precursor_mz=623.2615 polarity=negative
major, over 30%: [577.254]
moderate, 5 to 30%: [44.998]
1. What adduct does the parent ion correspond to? [M+HCOO]-
2. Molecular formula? C32H38N2O8
3. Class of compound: Alkaloids and derivatives > Yohimbine alkaloids
4. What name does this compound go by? Deserpidine
5. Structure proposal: COC(=O)C1C2CC3c4[nH]c5ccccc5c4CCN3CC2CC(OC(=O)c2cc(OC)c(OC)c(OC)c2)C1OC
6. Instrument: Orbitrap ID-X
7. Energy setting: NCE 15%
